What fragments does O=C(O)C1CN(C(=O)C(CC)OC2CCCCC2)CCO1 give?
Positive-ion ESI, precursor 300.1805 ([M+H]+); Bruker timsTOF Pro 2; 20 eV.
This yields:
{"masses": [218.1027, 132.0656, 172.0967, 200.0920, 86.0603, 158.0451, 130.0497, 83.0855, 300.1805, 154.0856],
 "heights": [100, 19, 14, 10, 6, 5, 4, 4, 3, 2]}
